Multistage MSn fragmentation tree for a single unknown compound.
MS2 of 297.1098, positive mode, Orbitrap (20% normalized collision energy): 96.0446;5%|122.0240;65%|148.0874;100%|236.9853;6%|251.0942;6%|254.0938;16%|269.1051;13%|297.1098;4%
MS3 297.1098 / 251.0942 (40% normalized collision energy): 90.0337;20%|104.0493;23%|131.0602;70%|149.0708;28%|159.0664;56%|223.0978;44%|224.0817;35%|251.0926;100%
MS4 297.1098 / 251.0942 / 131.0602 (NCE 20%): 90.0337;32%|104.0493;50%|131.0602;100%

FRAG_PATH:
C14H13N6O2+, minus H2N2O gives C14H11N4O+
adduct	[M+H]+
formula	C14H12N6O2
smiles	Cc1nnnn1-c1cccc(NC(=O)c2ccc(=O)[nH]c2)c1
